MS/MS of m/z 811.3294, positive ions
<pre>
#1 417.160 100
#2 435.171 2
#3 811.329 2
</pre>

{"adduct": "[2M+Na]+", "formula": "C20H24F2N2O4", "fragments": "417.160 C20H24F2N2NaO4+", "instrument": "Bruker timsTOF Pro 2", "collision_energy": "20 eV", "ccs": "269.4"}
